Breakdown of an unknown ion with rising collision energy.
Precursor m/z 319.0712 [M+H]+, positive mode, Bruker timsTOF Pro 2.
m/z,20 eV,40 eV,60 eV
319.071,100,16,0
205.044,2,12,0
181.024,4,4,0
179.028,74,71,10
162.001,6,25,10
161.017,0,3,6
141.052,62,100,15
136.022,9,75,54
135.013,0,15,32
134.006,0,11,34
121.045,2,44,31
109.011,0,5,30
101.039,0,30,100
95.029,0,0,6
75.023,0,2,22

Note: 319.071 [C16H13F2N2OS+] is the top peak at low CE, replaced by 101.039 [C8H5+] once the energy is high.
Annotated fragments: 205.044 C10H9N2OS+; 179.028 C8H7N2OS+; 162.001 C8H4NOS+; 141.052 C8H7F2+; 136.022 C7H6NS+; 135.013 C7H5NS+; 134.006 C7H4NS+; 121.045 C8H6F+. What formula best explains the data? C16H12F2N2OS. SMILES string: CC(NC(=O)c1ccc2ncsc2c1)c1c(F)cccc1F.
